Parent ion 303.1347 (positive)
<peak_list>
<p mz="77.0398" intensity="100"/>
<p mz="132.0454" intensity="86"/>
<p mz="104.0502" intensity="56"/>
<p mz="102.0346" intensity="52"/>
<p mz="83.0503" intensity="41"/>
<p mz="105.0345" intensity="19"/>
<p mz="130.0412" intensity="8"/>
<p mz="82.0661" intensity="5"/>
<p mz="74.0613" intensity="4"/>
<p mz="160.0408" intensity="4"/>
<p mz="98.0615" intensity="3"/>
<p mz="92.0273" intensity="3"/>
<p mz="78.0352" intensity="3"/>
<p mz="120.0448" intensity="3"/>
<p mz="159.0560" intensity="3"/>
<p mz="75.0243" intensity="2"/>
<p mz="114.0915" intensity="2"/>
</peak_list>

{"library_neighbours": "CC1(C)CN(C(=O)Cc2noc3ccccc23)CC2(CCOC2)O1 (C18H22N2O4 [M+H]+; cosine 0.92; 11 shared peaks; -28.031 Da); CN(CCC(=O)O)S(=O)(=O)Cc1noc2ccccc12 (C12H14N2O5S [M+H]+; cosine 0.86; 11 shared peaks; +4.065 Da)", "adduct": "[M+H]+", "neutral_mass": "302.1267", "formula": "C16H18N2O4", "fragments": "160.0408 C9H6NO2+, 132.0454 C8H6NO+, 104.0502 C7H6N+, 102.0346 C7H4N+, 83.0503 C5H7O+, 82.0661 C5H8N+, 77.0398 C6H5+, 74.0613 C3H8NO+", "groups": "amide; benzene ring; morpholine", "name": "2-(1,2-benzoxazol-3-yl)-1-{2,6-dioxa-9-azaspiro[4.5]decan-9-yl}ethan-1-one", "smiles": "O=C(Cc1noc2ccccc12)N1CCOC2(CCOC2)C1", "instrument": "Bruker timsTOF Pro 2", "collision_energy": "60 eV", "ccs": "168.1"}
